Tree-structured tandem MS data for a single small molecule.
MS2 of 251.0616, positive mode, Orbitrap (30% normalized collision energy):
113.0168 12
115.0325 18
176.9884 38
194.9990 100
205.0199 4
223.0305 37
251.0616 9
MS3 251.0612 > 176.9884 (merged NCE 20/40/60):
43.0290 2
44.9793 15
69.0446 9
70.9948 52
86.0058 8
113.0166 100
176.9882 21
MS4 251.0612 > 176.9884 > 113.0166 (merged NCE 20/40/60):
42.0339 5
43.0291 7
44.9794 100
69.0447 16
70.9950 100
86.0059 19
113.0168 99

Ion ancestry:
C8H16N2O3PS+ -(C4H10O)-> C4H6N2O2PS+ -(HO2P)-> C4H5N2S+
Question: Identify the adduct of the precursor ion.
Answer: [M+H]+
Question: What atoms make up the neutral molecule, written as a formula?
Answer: C8H15N2O3PS
Question: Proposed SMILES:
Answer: O(CC)P(=O)(Cc1csc(N)n1)OCC
